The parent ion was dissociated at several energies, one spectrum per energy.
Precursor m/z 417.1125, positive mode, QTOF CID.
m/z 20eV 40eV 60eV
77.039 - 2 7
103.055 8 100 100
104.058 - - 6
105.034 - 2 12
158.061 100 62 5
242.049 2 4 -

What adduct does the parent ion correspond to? [M+H]+. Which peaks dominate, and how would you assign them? 158.061 C10H8NO+, 105.034 C7H5O+. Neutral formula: C20H20N2O6S. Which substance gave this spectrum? (5-phenyl-1,3-oxazol-2-yl)methyl 3-(dimethylsulfamoyl)-4-methoxybenzoate. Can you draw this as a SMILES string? CN(C)S(=O)(=O)c1cc(C(=O)OCc2ncc(-c3ccccc3)o2)ccc1OC.
